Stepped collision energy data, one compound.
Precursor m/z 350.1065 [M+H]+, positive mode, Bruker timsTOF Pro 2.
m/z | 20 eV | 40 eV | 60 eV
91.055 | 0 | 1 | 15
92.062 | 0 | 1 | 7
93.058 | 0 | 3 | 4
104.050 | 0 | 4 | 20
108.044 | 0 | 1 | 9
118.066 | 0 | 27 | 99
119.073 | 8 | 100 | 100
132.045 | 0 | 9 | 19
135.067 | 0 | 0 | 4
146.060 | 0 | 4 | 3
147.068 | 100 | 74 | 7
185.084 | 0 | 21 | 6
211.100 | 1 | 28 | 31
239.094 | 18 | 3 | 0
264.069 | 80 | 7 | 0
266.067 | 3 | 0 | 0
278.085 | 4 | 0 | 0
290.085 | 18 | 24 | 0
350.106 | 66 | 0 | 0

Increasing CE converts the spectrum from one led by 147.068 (C9H9NO+) to one led by 119.073 (C8H9N+).
{"fragments": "290.085 C15H16NO3S+, 264.069 C13H14NO3S+, 147.068 C9H9NO+, 132.045 C8H6NO+, 119.073 C8H9N+, 118.066 C8H8N+, 104.050 C7H6N+", "formula": "C17H19NO5S", "smiles": "COC(C)C(=O)Nc1ccc(Oc2ccc(S(C)(=O)=O)cc2)cc1"}
